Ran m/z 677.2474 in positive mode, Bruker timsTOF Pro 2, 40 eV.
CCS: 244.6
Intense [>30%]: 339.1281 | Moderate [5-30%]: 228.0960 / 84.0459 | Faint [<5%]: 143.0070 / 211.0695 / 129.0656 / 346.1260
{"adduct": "[2M+H]+", "neutral_mass": "338.1197", "formula": "C17H20ClFN2O2", "smiles": "O=C1CCC(C(=O)NCC2(c3ccc(F)cc3Cl)CCCC2)N1"}
